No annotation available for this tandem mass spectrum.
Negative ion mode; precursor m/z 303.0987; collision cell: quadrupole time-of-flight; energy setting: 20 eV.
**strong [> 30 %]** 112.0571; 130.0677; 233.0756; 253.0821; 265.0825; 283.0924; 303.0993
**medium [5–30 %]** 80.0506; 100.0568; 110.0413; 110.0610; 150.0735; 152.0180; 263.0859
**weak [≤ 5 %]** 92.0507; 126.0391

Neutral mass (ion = [M-H]-): 303.0987 + 1.0073 = 304.1060 Da.
Even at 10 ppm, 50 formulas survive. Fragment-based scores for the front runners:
C13H18F2N2O2S +0.9 ppm, 100%
C10H19F3N2O3S -2.9 ppm, 93%
C8H13F5N6O -3.7 ppm, 76%
C10H16F4N2O4 +4.5 ppm, 92%
C16H17FN2OS +4.6 ppm, 93%
On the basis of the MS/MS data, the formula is C13H18F2N2O2S (+0.9 ppm; 5 rings and double bonds).
Product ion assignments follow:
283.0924 C13H16FN2O2S-, loss of hydrogen fluoride (FH)
253.0821 C12H14FN2OS-, loss of CH3FO
233.0756 C12H13N2OS-, loss of CH4F2O
130.0677 C6H9FNO-, loss of C7H8FNOS
112.0571 C6H7FN-, loss of C7H10FNO2S
Annotation: C1C(CO)C(F)(F)CCN1C(=O)NCc1ccc(C)s1, C13H18F2N2O2S
Chiral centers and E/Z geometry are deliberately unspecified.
